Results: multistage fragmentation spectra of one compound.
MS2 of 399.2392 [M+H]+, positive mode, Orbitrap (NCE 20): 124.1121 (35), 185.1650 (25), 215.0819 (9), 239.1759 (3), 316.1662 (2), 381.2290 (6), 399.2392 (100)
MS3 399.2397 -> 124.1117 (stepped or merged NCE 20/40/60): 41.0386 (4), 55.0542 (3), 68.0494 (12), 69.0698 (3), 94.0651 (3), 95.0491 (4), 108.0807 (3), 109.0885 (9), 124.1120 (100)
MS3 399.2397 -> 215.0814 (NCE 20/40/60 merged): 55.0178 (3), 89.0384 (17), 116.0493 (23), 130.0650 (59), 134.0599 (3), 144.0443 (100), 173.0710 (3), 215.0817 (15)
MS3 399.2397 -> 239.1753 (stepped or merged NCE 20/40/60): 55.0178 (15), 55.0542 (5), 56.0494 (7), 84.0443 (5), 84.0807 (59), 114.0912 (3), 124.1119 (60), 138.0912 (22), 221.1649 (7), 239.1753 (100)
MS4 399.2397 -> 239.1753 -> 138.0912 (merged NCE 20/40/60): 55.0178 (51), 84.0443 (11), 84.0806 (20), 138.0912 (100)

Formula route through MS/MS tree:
C22H31N4O3+ -(C14H17N3O3)-> C8H14N+
C22H31N4O3+ -(C10H20N2O)-> C12H11N2O2+
C22H31N4O3+ -(C9H8N2O)-> C13H23N2O2+ -(C5H11NO)-> C8H12NO+
FORMULA	C22H30N4O3
SMILES	CC1(O)CCN(C2CCN(C(=O)CCNC(=O)c3cc4ccccc4[nH]3)CC2)C1
